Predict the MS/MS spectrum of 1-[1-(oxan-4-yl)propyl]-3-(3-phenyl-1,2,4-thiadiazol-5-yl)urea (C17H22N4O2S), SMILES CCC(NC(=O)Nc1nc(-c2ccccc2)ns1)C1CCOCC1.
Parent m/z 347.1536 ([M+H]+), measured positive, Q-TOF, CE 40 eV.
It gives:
m/e	I(rel)
75.0012	0.113
104.0502	0.120
136.0223	0.802
138.0184	0.033
151.0339	0.051
178.0441	1.000
180.0401	0.053
204.0233	0.145
CCS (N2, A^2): 189.4
